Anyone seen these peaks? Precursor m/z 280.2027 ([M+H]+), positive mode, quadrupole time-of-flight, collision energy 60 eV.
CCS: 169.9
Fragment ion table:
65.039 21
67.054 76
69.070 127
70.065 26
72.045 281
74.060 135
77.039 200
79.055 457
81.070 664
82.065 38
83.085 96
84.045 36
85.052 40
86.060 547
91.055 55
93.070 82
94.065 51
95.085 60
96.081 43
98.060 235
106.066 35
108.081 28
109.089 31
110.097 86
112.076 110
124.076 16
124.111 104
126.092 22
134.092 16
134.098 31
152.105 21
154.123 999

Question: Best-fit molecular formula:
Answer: C15H25N3O2
Question: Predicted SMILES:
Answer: CC(C)(C)c1nc(CN2CCOC3CCCCC32)no1
